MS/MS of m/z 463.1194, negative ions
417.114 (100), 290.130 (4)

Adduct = [M+HCOO]-
Formula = C20H20ClFN4O3
Fragments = 417.114 C20H19ClFN4O3-; 290.130 C15H17FN3O2-
Neutral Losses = CH2O2 (formic acid from the adduct) to 417.114
Smiles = COc1ccc(F)c2[nH]c(C(=O)NC3CCN(C(=O)c4cc(Cl)c[nH]4)CC3)cc12
Instrument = Orbitrap ID-X
Collision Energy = 20% (normalized)
